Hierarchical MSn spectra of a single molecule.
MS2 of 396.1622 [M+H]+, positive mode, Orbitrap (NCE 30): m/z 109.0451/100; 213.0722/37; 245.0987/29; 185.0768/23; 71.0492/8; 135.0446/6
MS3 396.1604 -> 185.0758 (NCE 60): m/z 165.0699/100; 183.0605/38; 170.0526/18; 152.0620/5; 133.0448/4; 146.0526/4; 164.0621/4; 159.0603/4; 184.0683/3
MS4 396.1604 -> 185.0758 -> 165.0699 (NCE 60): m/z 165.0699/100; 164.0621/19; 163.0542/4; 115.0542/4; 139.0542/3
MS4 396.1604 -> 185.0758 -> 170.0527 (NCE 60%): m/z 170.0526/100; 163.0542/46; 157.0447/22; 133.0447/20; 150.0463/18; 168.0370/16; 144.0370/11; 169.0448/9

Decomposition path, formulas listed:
C23H23FNO4+ -(C10H13NO4)-> C13H10F+ -(FH)-> C13H9+
C23H23FNO4+ -(C10H13NO4)-> C13H10F+ -(CH3)-> C12H7F+
Formula: C23H22FNO4
Smiles: COc1cccc(CNCc2ccc(C(=O)O)cc2)c1OCc1ccccc1F
